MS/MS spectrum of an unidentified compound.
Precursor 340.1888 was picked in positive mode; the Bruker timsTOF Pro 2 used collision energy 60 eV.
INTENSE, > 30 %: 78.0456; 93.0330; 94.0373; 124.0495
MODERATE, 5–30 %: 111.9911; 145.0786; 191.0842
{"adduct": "[M+Na]+", "neutral_mass": "317.1991", "formula": "C19H27NO3", "groups": "amide; benzene ring", "smiles": "CC(C)(C)OC(C(=O)N1CC2(CCOCC2)C1)c1ccccc1", "name": "2-(tert-butoxy)-1-{7-oxa-2-azaspiro[3.5]nonan-2-yl}-2-phenylethan-1-one"}
